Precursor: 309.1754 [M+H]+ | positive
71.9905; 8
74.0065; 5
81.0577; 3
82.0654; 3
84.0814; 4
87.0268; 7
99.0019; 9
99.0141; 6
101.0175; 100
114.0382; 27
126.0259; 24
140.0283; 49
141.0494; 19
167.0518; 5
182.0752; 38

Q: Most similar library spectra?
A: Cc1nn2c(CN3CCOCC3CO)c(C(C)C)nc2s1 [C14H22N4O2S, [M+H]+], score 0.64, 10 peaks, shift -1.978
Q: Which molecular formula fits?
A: C15H24N4OS
Q: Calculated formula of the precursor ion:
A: C15H25N4OS+
Q: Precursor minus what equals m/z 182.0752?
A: C7H13NO
Q: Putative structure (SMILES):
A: Cc1nn2c(CNC3(C)CCOCC3)c(C(C)C)nc2s1
Q: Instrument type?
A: Bruker timsTOF Pro 2
Q: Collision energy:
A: 60 eV
Q: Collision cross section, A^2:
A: 177.8
